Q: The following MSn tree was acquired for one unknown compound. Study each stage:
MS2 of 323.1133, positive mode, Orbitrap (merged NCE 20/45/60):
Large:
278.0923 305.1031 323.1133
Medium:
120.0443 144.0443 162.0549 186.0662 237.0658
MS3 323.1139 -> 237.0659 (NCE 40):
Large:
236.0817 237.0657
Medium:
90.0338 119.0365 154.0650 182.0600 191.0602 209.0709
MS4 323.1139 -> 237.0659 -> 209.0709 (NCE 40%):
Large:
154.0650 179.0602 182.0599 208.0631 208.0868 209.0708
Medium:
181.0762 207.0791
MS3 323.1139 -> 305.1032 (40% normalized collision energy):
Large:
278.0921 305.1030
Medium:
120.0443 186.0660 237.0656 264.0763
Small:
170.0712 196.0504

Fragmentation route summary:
C17H15N4O3+ -(H2O)-> C17H13N4O2+
State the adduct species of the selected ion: [M+H]+. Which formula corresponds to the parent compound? C17H14N4O3. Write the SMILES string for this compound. O=C(O)c1ccccc1Nc1ccnc(Nc2cccc(O)c2)n1. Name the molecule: 4-anilinopyrimidine 8c.
